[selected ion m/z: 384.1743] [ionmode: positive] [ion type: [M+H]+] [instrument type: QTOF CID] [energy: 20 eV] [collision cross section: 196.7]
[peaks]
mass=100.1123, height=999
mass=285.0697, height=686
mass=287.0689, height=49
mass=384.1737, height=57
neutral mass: 383.1667
formula: C21H25N3O2S
fragments: 285.0697 C15H13N2O2S+; 100.1123 C6H14N+
groups: amide; pyridine; pyrrolidine; thiophene
smiles: CCC1CCN(C(=O)c2c(NC(=O)c3cccnc3)sc3c2CCCC3)C1
